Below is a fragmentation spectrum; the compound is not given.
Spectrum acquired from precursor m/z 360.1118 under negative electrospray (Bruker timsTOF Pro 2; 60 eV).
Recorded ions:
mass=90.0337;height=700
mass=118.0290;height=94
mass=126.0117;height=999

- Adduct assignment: [M-H]-
- What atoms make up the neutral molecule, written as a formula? C18H20ClN3O3
- Suggested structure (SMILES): COCC(=O)Nc1ccc(NC(C)C(=O)Nc2ccccc2Cl)cc1
